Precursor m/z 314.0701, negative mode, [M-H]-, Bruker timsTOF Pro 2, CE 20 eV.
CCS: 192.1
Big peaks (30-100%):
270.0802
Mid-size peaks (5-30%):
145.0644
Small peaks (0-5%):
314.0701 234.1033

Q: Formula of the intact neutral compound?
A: C16H14ClN3O2
Q: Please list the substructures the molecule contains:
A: carboxylic acid, benzene ring, pyridine, pyrazole, aryl chloride
Q: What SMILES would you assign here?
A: Cc1cc(C(=O)O)c2c(C)nn(Cc3ccc(Cl)cc3)c2n1
Q: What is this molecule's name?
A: 1-[(4-chlorophenyl)methyl]-3,6-dimethyl-1H-pyrazolo[3,4-b]pyridine-4-carboxylic acid
